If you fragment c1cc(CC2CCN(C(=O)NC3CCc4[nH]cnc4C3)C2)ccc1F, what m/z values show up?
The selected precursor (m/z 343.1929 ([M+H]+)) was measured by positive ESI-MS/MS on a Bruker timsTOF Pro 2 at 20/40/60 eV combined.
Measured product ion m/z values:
Dominant (above 30% of base peak): 343.193 [C19H24FN4O+] / 164.082 [C8H10N3O+] / 121.076 [C7H9N2+] / 180.118 [C11H15FN+]
Intermediate (5-30%): 109.045 [C7H6F+] / 94.065 [C6H8N+] / 95.061 [C5H7N2+] / 163.092 [C11H12F+] / 104.050 [C7H6N+] / 135.061 [C9H8F+] / 77.039 [C6H5+] / 206.097 [C12H13FNO+]
Ion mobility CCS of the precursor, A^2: 183.1
